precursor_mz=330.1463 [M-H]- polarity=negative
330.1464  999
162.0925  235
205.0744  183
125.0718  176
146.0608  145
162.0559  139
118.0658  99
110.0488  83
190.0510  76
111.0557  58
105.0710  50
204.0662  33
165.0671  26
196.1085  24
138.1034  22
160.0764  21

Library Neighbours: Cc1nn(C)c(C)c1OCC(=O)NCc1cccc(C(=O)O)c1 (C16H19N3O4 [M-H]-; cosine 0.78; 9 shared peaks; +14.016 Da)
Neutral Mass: 331.1532
Formula: C17H21N3O4
Fragments: 205.0744 C11H11NO3-, 190.0510 C10H8NO3-, 162.0925 C10H12NO-, 162.0559 C9H8NO2-, 146.0608 C9H8NO-, 125.0718 C6H9N2O-, 118.0658 C8H8N-, 110.0488 C5H6N2O-
Smiles: Cc1nn(C)c(C)c1OCC(=O)N(C)Cc1ccc(C(=O)O)cc1
Name: 4-({N-methyl-2-[(1,3,5-trimethyl-1H-pyrazol-4-yl)oxy]acetamido}methyl)benzoic acid
Instrument: Bruker timsTOF Pro 2
Collision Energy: stepped 20/40/60 eV
Ccs: 178.8
